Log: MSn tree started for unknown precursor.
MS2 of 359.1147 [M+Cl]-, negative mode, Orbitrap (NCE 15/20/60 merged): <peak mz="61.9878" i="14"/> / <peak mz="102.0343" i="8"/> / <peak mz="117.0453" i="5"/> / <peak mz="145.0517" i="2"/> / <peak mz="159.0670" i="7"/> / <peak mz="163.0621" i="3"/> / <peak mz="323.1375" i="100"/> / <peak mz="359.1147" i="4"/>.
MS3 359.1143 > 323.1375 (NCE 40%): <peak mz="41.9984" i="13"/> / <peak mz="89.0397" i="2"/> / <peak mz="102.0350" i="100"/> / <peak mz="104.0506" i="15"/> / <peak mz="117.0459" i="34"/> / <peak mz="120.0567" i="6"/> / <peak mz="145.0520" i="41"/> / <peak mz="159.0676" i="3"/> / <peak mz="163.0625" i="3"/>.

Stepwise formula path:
C15H16ClN8O- -(ClH)-> C15H15N8O-
{"formula": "C15H16N8O", "smiles": "O=C(Cn1nnc(-c2ccccc2)n1)NC1CCc2ncnn2C1"}
